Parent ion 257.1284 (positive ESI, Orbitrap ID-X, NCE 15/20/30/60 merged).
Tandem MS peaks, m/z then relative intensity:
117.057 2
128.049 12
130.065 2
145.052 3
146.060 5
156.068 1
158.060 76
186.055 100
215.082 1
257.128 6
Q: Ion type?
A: [M+H]+
Q: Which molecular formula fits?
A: C15H16N2O2
Q: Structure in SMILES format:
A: CC1CN(C(=O)COc2cccc3cccnc23)C1
